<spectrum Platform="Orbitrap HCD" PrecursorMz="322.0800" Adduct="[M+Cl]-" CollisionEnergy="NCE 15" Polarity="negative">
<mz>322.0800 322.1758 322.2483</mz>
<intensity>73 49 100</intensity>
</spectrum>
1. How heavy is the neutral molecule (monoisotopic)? 287.1118
2. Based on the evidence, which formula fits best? C18H14BNO2
